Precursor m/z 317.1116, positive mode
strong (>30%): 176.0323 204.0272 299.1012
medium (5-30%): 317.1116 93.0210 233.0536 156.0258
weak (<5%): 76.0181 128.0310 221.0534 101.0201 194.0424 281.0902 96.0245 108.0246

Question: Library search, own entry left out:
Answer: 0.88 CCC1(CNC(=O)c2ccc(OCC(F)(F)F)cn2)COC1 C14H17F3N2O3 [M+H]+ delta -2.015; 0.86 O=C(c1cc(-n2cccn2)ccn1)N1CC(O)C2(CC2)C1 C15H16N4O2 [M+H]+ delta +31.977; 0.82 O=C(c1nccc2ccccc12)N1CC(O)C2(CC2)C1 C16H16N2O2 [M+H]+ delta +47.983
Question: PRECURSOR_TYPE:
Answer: [M+H]+
Question: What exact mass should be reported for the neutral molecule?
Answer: 316.1035
Question: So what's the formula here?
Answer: C14H15F3N2O3
Question: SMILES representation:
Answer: n1cc(OCC(F)(F)F)ccc1C(=O)N1CC(O)C2(CC2)C1
Question: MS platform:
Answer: Bruker timsTOF Pro 2
Question: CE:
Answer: stepped 20/40/60 eV
Question: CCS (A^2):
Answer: 170.2
